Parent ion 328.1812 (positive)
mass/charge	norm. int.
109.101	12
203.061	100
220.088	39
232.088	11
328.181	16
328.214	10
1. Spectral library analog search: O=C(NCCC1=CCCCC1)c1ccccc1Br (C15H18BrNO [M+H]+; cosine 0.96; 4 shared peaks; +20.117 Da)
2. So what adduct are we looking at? [M+H-H2O]+
3. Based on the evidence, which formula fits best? C19H24FN3O2
4. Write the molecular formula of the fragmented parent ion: C19H23FN3O+
5. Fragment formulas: 232.088 C12H11FN3O+; 220.088 C11H11FN3O+; 203.061 C11H8FN2O+; 109.101 C8H13+
6. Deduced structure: Cn1cc(-c2ccc(F)c(C(=O)NCC3(C)CCCCC3O)c2)cn1
7. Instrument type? Orbitrap ID-X
8. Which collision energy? NCE 20
